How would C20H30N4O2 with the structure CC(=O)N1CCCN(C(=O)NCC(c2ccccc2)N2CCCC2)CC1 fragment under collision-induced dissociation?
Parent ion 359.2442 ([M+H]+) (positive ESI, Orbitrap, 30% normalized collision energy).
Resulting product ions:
(288.1706 1.00);
(143.1177 1.00);
(127.0864 0.76);
(217.1335 0.24);
(146.0598 0.19);
(359.2433 0.10);
(101.1072 0.09);
(169.0971 0.06);
(72.0806 0.05);
(100.0756 0.03)
